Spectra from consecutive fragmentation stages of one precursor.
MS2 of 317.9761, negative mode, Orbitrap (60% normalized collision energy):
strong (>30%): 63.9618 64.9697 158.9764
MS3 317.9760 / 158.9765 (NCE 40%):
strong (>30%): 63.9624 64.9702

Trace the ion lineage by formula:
C12H10Cl2NO3S-, minus C5H5NO3S gives C7H5Cl2-
Adduct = [M-H]-
Formula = C12H11Cl2NO3S
Smiles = Cc1cc(Cl)c(Cl)cc1S(=O)(=O)NCc1ccco1
